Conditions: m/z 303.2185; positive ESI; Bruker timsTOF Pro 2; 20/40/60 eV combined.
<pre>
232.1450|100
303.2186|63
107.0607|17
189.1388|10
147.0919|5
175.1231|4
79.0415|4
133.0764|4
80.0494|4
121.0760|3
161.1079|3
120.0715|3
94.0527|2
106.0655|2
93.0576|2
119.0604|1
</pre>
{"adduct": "[M+H]+", "candidate_formulas": "C17H26N4O (+1.9 ppm), C15H31N2O2P (-3.6 ppm), C16H31ClN2O (-4.2 ppm), C12H26F4N4 (+6.2 ppm), C14H30N4OS (-9.3 ppm); 9 CHNOPSFCl formulas within 10 ppm", "formula": "C17H26N4O", "smiles": "C=CCN(C)C(=O)NCCC1CCN(c2ccncc2)CC1"}
